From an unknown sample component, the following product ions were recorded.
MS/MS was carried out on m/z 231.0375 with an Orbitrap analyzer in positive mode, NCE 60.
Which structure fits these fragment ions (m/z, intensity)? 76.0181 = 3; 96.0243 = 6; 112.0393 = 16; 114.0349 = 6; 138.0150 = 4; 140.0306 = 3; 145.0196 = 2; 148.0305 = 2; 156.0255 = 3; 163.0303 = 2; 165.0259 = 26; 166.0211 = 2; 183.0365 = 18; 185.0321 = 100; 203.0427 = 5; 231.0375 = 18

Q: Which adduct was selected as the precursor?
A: [M+H]+
Q: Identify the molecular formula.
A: C9H5F3N2O2
Q: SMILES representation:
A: O=C(O)c1cccn2cc(C(F)(F)F)nc12
